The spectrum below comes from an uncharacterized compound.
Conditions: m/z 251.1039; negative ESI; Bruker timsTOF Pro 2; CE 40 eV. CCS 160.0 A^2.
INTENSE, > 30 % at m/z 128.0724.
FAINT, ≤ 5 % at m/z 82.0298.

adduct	[M-H]-
neutral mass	252.1110
fragments	128.0724 C6H10NO2-
formula	C12H16N2O4
groups	carboxylic acid, amide, piperidine
smiles	Cc1cc(CC(=O)N2CCCCC2C(=O)O)no1
